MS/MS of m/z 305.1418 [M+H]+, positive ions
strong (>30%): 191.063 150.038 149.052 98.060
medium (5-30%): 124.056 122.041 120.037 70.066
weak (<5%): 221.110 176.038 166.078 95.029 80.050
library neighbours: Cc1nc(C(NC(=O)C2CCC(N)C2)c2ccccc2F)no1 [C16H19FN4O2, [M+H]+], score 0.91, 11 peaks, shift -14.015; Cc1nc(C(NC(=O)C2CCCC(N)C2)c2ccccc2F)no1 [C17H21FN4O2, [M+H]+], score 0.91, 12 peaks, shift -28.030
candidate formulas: C10H20F4N4S (+0.1 ppm), C15H17FN4O2 (+3.2 ppm), C12H21FN4O2S (-7.9 ppm); 34 CHNOPSFCl formulas within 10 ppm
formula: C15H17FN4O2
precursor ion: C15H18FN4O2+
fragments: 191.063 C10H8FN2O+, 176.038 C9H5FN2O+, 149.052 C8H6FN2+, 124.056 C7H7FN+, 122.041 C7H5FN+, 98.060 C5H8NO+, 95.029 C6H4F+, 70.066 C4H8N+
diagnostic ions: 70.066 = pyrrolinium (proline/pyrrolidine immonium)
smiles: Cc1nc(C(NC(=O)C2CCNC2)c2ccccc2F)no1
instrument: Bruker timsTOF Pro 2
collision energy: 40 eV
ccs: 175.7
